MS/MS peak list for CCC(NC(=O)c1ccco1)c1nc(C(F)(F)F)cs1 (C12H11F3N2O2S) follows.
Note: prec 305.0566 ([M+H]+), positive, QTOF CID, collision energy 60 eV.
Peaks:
m/z	intensidad
95.0130	999
106.9764	699
174.0187	414
86.9699	244
165.9935	201
154.0123	124
122.0213	101
97.0110	58
130.0464	54
123.0145	45
127.0011	44
141.0383	44
96.0055	43
83.0294	39
108.9724	38
92.0499	35
